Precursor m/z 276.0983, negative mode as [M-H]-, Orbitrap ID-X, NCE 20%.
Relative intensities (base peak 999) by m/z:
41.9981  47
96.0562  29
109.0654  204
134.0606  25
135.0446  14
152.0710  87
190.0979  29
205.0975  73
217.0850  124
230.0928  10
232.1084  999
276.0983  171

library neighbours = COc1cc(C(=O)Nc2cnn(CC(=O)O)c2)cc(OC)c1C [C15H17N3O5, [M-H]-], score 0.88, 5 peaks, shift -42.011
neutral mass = 277.1063
candidate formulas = C10H19ClF3NO2 (-0.2 ppm), C9H19F3NO3P (+0.4 ppm), C8H15F4N3O3 (+2.2 ppm), C13H15N3O4 (-2.5 ppm); 10 CHNOPSFCl formulas within 5 ppm
formula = C13H15N3O4
neutral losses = CO2 (carbon dioxide) to 232.1084
diagnostic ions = 41.9981 = cyanate
smiles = Cc1oc(C)c(C)c1C(=O)Nc1cnn(CC(=O)O)c1
